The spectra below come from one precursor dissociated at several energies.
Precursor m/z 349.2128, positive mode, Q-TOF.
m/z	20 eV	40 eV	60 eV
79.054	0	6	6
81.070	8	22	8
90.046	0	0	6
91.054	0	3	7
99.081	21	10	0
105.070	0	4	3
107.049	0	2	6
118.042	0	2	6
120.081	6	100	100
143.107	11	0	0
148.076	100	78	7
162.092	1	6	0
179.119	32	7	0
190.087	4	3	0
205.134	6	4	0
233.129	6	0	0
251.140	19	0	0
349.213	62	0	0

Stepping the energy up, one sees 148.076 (C9H10NO+) lose its lead to 120.081 (C8H10N+).
1. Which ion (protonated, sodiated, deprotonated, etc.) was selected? [M+H]+
2. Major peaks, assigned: 251.140 C13H19N2O3+, 179.119 C10H15N2O+, 148.076 C9H10NO+, 143.107 C8H15O2+, 120.081 C8H10N+, 99.081 C6H11O+, 81.070 C6H9+
3. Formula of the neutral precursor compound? C19H28N2O4
4. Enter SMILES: CNC(=O)c1ccc(CN(C)C(=O)C(C)OCC2CCCCO2)cc1
